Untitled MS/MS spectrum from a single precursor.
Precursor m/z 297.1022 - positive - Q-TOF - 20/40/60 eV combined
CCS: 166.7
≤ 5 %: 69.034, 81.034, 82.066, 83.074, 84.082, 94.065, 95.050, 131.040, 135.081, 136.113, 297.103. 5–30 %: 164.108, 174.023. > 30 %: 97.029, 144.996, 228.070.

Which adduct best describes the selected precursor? [M+H]+. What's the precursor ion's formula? C12H17N4O3S+. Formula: C12H16N4O3S. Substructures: sulfonamide, piperidine, furan. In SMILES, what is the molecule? Cc1ccc(S(=O)(=O)N2CCCC(n3ccnn3)C2)o1.
